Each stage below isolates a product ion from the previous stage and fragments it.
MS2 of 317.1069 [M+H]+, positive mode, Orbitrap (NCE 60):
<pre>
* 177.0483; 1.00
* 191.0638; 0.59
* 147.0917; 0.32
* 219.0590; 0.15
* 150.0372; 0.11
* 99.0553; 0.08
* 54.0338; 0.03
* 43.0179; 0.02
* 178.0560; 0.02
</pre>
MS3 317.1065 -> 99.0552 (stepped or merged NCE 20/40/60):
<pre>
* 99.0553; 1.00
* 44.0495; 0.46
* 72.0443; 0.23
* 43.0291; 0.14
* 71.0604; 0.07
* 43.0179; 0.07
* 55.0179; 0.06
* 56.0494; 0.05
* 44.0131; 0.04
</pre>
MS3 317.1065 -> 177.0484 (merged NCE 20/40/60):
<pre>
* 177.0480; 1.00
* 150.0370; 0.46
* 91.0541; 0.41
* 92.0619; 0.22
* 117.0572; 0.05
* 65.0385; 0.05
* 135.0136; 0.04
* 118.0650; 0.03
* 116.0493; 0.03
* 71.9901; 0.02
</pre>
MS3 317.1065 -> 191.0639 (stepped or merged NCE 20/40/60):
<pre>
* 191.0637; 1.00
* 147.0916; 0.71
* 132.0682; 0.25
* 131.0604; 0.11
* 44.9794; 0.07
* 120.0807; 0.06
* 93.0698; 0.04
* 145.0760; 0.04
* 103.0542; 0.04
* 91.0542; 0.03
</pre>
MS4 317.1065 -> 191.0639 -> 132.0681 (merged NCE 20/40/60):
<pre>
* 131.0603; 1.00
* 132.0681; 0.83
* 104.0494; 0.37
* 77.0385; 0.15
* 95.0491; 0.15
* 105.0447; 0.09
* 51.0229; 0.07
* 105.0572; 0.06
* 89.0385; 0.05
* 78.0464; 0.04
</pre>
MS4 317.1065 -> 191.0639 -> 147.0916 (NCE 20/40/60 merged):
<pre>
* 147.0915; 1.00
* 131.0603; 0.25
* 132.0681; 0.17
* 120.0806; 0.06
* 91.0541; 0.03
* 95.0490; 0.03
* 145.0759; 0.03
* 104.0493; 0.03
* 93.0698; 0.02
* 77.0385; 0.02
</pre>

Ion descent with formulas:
C15H17N4O2S+ -(C11H10N2OS)-> C4H7N2O+
C15H17N4O2S+ -(C6H8N2O2)-> C9H9N2S+
C15H17N4O2S+ -(C5H6N2O2)-> C10H11N2S+ -(C2H3S)-> C8H8N2+
C15H17N4O2S+ -(C5H6N2O2)-> C10H11N2S+ -(CS)-> C9H11N2+
Q: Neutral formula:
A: C15H16N4O2S
Q: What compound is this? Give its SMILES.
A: c1(NC(=O)CSc2nc3cc(C)c(C)cc3[nH]2)cc(C)on1
Q: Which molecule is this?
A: 2-[(5,6-dimethyl-1H-benzimidazol-2-yl)sulfanyl]-N-(5-methyl-1,2-oxazol-3-yl)acetamide
